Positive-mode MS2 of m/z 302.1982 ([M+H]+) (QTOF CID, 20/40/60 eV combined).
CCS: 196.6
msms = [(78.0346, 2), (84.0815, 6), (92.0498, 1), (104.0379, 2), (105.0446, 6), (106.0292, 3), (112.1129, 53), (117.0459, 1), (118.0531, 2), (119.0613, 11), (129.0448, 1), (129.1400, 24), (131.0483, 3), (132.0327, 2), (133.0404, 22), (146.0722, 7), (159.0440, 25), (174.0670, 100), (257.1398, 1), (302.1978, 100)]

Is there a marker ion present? 84.0815 = tetrahydropyridinium (piperidine type)
Based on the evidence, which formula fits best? C16H23N5O
What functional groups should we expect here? amide; tertiary amine; piperidine; pyrazole
Elucidated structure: CCN1CCCC(NC(=O)c2c[nH]cc2-c2cnn(C)c2)C1
